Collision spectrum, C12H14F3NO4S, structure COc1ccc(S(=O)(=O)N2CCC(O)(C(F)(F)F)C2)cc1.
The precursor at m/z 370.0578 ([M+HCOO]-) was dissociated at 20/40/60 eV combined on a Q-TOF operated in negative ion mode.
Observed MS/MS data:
S (above 30% of base peak): 254.0494 [C11H12NO4S-], 171.0118 [C7H7O3S-] | M (5-30%): 107.0503 [C7H7O-]
CCS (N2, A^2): 168.5
